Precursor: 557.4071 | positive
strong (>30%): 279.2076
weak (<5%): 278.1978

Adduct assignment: [2M+H]+
Deduce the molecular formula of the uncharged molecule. C16H26N2O2
What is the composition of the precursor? C32H53N4O4+
What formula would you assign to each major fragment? 279.2076 C16H27N2O2+
Instrument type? Bruker timsTOF Pro 2
Which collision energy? 20 eV
CCS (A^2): 239.5
